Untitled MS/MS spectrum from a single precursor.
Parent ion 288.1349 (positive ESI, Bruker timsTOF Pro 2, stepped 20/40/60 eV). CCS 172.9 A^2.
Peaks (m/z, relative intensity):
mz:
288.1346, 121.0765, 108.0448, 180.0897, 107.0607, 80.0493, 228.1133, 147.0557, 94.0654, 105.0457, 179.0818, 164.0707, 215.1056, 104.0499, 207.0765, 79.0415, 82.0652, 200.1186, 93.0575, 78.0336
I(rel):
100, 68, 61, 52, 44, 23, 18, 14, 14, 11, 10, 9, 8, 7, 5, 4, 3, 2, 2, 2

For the [M+H]+ case the neutral comes to 288.1349 - 1.0073 = 287.1276 Da.
10 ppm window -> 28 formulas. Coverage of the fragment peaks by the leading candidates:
C8H17N9OS -0.2 ppm, 92%
C15H17N3O3 +2.2 ppm, 100%
C10H18ClN7O +5.2 ppm, 95%
C9H18N7O2P +5.8 ppm, 100%
C8H14FN9O2 +7.6 ppm, 100%
Candidate C15H17N3O3 preferred (+2.2 ppm, RDBE 9); candidates such as C9H18N7O2P achieve the same coverage only with more heteroatom kinds.
How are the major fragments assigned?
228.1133 C13H14N3O+, loss of C2H4O2
180.0897 C9H12N2O2+, loss of C6H6NO
147.0557 C8H7N2O+, loss of C7H11NO2
121.0765 C7H9N2+, loss of C8H9NO3
108.0448 C6H6NO+, loss of C9H12N2O2
107.0607 C6H7N2+, loss of C9H11NO3
80.0493 C5H6N+, loss of C10H12N2O3
Which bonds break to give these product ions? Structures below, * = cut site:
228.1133 *CC(NC(=O)c1cccn1C)c1ccncc1
180.0897 *NC(CC(=O)OC)c1ccncc1
121.0765 *CC(N*)c1ccncc1
108.0448 *C(=O)c1cccn1C
Pretty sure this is COC(=O)CC(NC(=O)c1cccn1C)c1ccncc1 - formula checks out as C15H17N3O3.
